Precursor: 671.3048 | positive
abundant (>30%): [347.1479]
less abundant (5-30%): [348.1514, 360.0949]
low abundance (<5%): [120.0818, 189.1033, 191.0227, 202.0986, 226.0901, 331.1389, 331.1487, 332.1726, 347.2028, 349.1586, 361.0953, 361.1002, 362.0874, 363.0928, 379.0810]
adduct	[2M+Na]+
formula	C18H20N4O2
fragments	347.1479 C18H20N4NaO2+
smiles	Cc1ccc2[nH]nc(C(=O)N3CCOCC3c3cccn3C)c2c1
instrument	Bruker timsTOF Pro 2
collision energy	stepped 20/40/60 eV
ccs	253.1
